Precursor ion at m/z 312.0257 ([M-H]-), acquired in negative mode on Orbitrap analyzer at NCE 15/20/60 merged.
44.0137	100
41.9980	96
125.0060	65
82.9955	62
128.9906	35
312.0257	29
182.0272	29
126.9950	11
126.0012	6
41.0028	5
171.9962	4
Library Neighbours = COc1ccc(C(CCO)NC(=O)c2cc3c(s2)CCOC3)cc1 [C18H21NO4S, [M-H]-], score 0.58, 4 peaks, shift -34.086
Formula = C14H13ClFNO2S
Smiles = c1(F)cccc(Cl)c1C(=O)NCCC(O)c1cccs1
